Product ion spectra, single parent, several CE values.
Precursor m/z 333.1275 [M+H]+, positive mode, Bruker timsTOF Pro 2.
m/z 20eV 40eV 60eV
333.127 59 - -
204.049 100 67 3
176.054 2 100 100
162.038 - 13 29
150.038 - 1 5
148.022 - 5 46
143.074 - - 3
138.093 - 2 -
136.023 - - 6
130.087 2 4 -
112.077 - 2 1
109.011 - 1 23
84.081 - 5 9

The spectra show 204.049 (C11H10NOS+) as the strongest signal at low energy, with 176.054 (C10H10NS+) taking its place at high energy.
fragments: 204.049 C11H10NOS+; 176.054 C10H10NS+; 162.038 C9H8NS+; 148.022 C8H6NS+
formula: C17H20N2O3S
smiles: CC1(C(=O)O)CCN(C(=O)CCCc2nc3ccccc3s2)C1
